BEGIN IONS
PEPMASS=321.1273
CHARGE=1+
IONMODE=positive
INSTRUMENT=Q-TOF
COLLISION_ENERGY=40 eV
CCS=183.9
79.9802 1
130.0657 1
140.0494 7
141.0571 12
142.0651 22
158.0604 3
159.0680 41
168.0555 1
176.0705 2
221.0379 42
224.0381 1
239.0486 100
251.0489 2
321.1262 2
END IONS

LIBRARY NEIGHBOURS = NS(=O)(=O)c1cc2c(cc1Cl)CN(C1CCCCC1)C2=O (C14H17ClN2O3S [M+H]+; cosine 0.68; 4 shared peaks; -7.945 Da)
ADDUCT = [M+H]+
FORMULA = C16H20N2O3S
FRAGMENTS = 239.0486 C10H11N2O3S+; 221.0379 C10H9N2O2S+; 159.0680 C10H9NO+
SMILES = CCC1(CNS(=O)(=O)c2ccc3[nH]c(=O)c(C)cc3c2)CC1
